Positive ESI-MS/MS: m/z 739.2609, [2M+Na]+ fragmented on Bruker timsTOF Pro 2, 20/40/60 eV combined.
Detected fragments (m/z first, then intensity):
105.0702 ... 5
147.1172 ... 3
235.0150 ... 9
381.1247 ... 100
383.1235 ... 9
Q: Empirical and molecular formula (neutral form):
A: C19H22N2O3S
Q: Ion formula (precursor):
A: C38H44N4NaO6S2+
Q: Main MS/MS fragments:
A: 235.0150 C8H8N2NaO3S+, 147.1172 C11H15+, 105.0702 C8H9+
Q: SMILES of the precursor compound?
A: Cc1ccccc1C(NS(=O)(=O)Cc1noc2ccccc12)C(C)C
